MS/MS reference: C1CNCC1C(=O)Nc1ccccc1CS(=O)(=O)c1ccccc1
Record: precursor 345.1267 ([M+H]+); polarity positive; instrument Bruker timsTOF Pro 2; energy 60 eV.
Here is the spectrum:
70.0667/0.12 <C4H8N+> | 77.0400/0.06 <C6H5+> | 91.0553/0.21 <C7H7+> | 98.0607/0.20 <C5H8NO+> | 106.0660/1.00 <C7H8N+> | 117.0580/0.06 <C8H7N+> | 118.0661/0.33 <C8H8N+> | 130.0657/0.08 <C9H8N+> | 131.0734/0.08 <C9H9N+> | 174.0914/0.10 <C11H12NO+> | 184.1001/0.12 | 185.1070/0.19 <C12H13N2+>
Ion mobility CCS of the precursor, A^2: 180.8
